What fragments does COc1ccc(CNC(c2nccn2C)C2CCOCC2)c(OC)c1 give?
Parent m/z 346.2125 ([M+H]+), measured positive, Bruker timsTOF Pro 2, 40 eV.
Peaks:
low abundance (up to 5%): m/z 77.0398 [C6H5+], 161.1081 [C10H13N2+], 179.1187 [C10H15N2O+]
less abundant (5 to 30%): m/z 91.0552 [C7H7+], 149.1082 [C9H13N2+]
abundant (over 30%): m/z 121.0657 [C8H9O+], 151.0758 [C9H11O2+]
CCS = 182.4
